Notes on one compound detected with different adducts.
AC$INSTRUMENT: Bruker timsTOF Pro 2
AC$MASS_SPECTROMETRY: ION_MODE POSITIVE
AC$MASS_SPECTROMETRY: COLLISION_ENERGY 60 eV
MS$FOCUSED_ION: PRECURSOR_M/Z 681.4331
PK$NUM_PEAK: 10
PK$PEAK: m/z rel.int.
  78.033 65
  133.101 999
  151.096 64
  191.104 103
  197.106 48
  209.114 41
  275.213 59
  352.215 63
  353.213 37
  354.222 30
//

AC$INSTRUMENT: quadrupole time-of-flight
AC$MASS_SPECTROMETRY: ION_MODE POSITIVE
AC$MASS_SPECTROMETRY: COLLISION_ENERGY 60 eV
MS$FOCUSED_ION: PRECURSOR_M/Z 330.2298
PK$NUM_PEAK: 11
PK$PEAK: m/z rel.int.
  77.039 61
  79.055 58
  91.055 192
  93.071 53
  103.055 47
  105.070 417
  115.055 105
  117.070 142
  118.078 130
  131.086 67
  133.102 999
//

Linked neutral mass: 329.2219 from 681.4331 as [2M+Na]+; 329.2225 from 330.2298 as [M+H]+
{"formula": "C18H27N5O", "fragments": "from the [2M+Na]+ precursor, 133.101 C10H13+", "smiles": "COC1CCCN(c2nnnn2Cc2c(C)cc(C)cc2C)CC1", "name": "4-methoxy-1-{1-[(2,4,6-trimethylphenyl)methyl]-1H-1,2,3,4-tetrazol-5-yl}azepane"}
